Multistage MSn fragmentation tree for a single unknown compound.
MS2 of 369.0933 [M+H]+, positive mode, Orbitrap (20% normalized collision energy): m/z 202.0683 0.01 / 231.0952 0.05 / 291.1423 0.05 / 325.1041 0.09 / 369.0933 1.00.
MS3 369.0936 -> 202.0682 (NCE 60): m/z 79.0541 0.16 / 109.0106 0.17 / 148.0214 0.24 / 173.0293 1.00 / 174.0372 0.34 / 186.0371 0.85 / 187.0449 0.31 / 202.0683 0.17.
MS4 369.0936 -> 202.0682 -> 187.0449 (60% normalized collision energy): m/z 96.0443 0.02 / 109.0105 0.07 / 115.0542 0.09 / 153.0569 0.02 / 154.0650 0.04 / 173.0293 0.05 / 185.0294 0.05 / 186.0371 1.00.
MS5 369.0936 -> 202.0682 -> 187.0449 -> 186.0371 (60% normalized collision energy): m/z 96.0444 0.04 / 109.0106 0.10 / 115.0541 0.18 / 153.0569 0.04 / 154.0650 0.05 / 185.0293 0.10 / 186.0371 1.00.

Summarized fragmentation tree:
C16H21N2O4S2+ -(C4H9NO4S)-> C12H12NS+ -(CH3)-> C11H9NS+ -(H)-> C11H8NS+
Q: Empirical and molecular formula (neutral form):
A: C16H20N2O4S2
Q: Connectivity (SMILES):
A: O=C(O)CS(=O)(=O)CCN1CCC(c2nc3ccccc3s2)CC1
